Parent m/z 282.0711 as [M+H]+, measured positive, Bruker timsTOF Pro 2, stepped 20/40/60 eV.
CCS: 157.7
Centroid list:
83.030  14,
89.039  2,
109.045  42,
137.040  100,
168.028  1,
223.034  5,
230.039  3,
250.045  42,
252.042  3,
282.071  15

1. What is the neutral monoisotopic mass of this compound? 281.0634
2. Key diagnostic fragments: 109.045 = fluorobenzyl
3. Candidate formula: C12H12FN3O2S
4. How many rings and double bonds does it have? 8
5. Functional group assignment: amide; methoxy; benzene ring; aryl fluoride
6. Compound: 2-fluoro-N-[3-(methoxymethyl)-1,2,4-thiadiazol-5-yl]-5-methylbenzamide
7. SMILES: O=C(Nc1nc(COC)ns1)c1cc(C)ccc1F
